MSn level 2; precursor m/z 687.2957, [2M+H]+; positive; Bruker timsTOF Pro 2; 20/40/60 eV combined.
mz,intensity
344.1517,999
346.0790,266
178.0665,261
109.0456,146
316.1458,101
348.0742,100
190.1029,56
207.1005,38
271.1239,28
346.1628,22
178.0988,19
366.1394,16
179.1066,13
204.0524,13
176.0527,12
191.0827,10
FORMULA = C17H18FN5O2
FRAGMENTS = 344.1517 C17H19FN5O2+
SMILES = O=C1NCC2C1CCCN2C(=O)c1cn(Cc2cccc(F)c2)nn1
